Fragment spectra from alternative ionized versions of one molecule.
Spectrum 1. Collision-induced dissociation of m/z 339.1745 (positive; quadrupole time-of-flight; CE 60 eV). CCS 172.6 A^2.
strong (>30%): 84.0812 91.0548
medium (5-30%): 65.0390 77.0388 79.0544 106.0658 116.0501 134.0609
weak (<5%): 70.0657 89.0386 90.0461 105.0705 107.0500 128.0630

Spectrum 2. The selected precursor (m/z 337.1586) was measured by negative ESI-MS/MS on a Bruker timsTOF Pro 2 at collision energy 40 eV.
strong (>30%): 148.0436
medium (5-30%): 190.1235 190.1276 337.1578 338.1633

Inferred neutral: 338.1672 from 339.1745 as [M+H]+; 338.1659 from 337.1586 as [M-H]-
- Composition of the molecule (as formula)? C17H26N2O3S
- Label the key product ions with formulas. from the [M-H]- precursor, 190.1235 C12H16NO-, 148.0436 C5H10NO2S-
- What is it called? 3-methyl-N-{[3-(piperidine-1-sulfonyl)phenyl]methyl}butanamide
- Enter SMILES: CC(C)CC(=O)NCc1cccc(S(=O)(=O)N2CCCCC2)c1
